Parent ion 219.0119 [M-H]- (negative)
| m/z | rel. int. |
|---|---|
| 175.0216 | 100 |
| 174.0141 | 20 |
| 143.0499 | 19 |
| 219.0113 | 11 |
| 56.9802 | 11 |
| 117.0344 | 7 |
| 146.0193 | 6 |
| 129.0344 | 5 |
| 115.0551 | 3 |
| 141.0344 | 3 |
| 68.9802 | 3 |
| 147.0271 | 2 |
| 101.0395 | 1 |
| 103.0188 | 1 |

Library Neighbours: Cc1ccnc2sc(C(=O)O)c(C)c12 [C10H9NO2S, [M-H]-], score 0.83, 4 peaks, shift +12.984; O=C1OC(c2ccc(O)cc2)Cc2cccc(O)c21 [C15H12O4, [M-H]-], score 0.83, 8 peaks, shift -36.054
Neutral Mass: 220.0194
Candidate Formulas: C9H10F2S2 (-0.1 ppm), C11H8O3S (-1.1 ppm), C8H6F2O5 (+3.8 ppm), C5H11Cl2FN2O2 (+4.6 ppm), C6H8F4O2S (+4.8 ppm); 9 CHNOPSFCl formulas within 5 ppm
Formula: C11H8O3S
Neutral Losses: CO2 (carbon dioxide) to 175.0216
Rdbe: 8
Smiles: O=C(O)c1ccc(-c2ccc(O)cc2)s1
Instrument: Orbitrap ID-X, MSn scans merged into one pseudo-MS2
Collision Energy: NCE 20/30/40/60 merged
